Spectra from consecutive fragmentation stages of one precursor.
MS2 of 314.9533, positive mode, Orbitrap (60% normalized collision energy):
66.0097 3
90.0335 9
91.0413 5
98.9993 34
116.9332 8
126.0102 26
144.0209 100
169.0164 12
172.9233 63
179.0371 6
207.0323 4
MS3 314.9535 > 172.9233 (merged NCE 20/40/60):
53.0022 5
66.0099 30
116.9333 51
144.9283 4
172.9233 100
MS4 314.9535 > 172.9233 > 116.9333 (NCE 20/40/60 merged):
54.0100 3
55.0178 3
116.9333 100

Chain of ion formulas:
C11H9BrClN2O2+ -(C6H7ClN2)-> C5H2BrO2+ -(C2O2)-> C3H2Br+
Adduct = [M+H]+
Formula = C11H8BrClN2O2
Smiles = Cc1nc(NC(=O)c2ccc(Br)o2)ccc1Cl
